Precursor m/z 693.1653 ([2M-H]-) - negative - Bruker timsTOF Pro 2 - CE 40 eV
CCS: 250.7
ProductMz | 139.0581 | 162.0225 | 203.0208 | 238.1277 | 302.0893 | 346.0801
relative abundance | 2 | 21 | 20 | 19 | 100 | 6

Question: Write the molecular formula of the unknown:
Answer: C14H21NO5S2
Question: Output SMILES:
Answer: CC(C)(C)c1sc(C(=O)O)cc1S(=O)(=O)N1CCCC1CO
Question: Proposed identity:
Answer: 5-tert-butyl-4-{[(2R)-2-(hydroxymethyl)pyrrolidin-1-yl]sulfonyl}thiophene-2-carboxylic acid
